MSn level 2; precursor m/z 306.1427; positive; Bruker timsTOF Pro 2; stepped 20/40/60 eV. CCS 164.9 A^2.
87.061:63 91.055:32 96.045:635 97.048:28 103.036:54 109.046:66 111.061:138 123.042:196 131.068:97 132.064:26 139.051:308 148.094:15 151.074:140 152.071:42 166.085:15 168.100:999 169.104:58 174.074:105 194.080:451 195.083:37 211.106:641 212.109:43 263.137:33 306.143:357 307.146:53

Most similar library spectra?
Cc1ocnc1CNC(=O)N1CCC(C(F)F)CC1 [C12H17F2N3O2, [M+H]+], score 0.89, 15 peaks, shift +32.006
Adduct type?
[M+H]+
Formulas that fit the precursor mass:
C13H18F3N3O2 (+1.0 ppm), C15H19N3O4 (-7.0 ppm), C12H24N3O2PS (+9.0 ppm); 25 CHNOPSFCl formulas within 10 ppm
What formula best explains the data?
C13H18F3N3O2
Elucidated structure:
o1cnc(CNC(=O)N2CCCC(CC(F)(F)F)C2)c1C
